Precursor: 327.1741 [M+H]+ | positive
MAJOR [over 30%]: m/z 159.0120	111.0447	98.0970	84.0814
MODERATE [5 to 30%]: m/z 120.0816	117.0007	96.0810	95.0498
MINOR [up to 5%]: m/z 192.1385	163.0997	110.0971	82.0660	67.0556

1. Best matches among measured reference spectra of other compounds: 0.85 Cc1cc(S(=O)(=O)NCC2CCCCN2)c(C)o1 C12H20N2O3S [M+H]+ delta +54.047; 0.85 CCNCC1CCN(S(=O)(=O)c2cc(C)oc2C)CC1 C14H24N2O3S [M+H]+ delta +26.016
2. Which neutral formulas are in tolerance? C16H26N2O3S (+1.3 ppm), C14H31O4PS (-3.8 ppm), C15H31ClO3S (-4.4 ppm); 38 CHNOPSFCl formulas within 10 ppm
3. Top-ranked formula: C16H26N2O3S
4. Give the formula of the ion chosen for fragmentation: C16H27N2O3S+
5. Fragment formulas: 159.0120 C6H7O3S+; 120.0816 C8H10N+; 117.0007 C4H5O2S+; 98.0970 C6H12N+; 96.0810 C6H10N+; 95.0498 C6H7O+; 84.0814 C5H10N+
6. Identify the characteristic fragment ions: 84.0814 = tetrahydropyridinium (piperidine type)
7. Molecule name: 1-[(2,5-dimethylfuran-3-yl)sulfonyl]-4-[(pyrrolidin-1-yl)methyl]piperidine
8. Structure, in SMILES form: Cc1oc(C)cc1S(=O)(=O)N1CCC(CN2CCCC2)CC1
9. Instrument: Bruker timsTOF Pro 2
10. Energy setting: 60 eV
11. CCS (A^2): 172.8
